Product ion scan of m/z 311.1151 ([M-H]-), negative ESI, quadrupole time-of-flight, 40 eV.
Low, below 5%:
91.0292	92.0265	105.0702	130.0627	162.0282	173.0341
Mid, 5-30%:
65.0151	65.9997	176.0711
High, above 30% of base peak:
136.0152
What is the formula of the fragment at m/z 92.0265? C4H2N3-
Molecular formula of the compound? C16H16N4O3
functional_groups: amide; nitrile; benzene ring; pyrimidine
What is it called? N-[2-(5-cyano-2,4-dioxo-1,2,3,4-tetrahydropyrimidin-1-yl)ethyl]-3,4-dimethylbenzamide
Compound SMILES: Cc1ccc(C(=O)NCCn2cc(C#N)c(=O)[nH]c2=O)cc1C
